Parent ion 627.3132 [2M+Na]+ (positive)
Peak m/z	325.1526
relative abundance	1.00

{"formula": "C17H22N2O3", "fragments": "325.1526 C17H22N2NaO3+", "rdbe": "8", "instrument": "Bruker timsTOF Pro 2", "collision_energy": "20/40/60 eV combined", "ccs": "258.6"}
